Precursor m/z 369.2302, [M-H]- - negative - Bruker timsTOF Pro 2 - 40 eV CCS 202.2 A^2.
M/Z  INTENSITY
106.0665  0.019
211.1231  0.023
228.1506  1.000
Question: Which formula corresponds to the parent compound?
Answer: C21H30N4O2
Question: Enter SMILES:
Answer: Cc1ccccc1-n1nc(C(C)(C)C)cc1NC(=O)NCC1CCC(O)C1
